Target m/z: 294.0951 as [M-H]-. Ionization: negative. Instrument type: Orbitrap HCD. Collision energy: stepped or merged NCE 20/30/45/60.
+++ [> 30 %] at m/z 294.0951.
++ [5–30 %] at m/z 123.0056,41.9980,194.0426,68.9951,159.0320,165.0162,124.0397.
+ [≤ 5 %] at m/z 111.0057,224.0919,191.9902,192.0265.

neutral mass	295.1031
candidate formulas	C12H16F3NO4 (-2.6 ppm), C9H17N3O8 (+2.8 ppm), C11H14FN7S (+2.8 ppm); 16 CHNOPSFCl formulas within 5 ppm
formula	C12H16F3NO4
fragments	124.0397 C6H6NO2-, 68.9951 CF3-, 41.9980 CNO-
smiles	CC(C)(C)OC(=O)N1CCC(=O)C(C(=O)C(F)(F)F)C1
